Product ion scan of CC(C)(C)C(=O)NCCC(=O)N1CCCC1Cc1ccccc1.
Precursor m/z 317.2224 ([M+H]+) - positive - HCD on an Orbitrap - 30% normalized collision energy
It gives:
strong (>30%): 156.1017 [C8H14NO2+] 162.1276 [C11H16N+] 216.1384 [C14H18NO+]
medium (5-30%): 57.0697 [C4H9+] 114.0910 [C6H12NO+]
weak (<5%): 72.0441 [C3H6NO+] 85.0647 [C5H9O+] 145.1008 [C11H13+] 317.2233 [C19H29N2O2+]
